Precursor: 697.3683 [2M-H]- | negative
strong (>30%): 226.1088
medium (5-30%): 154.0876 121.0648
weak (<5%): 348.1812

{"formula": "C19H27NO5", "fragments": "226.1088 C11H16NO4-, 154.0876 C8H12NO2-, 121.0648 C8H9O-", "smiles": "Cc1cccc(OCCC(=O)N(CCC(=O)O)C2CCOCC2)c1C", "name": "3-[3-(2,3-dimethylphenoxy)-N-(oxan-4-yl)propanamido]propanoic acid", "instrument": "Bruker timsTOF Pro 2", "collision_energy": "40 eV", "ccs": "276.6"}
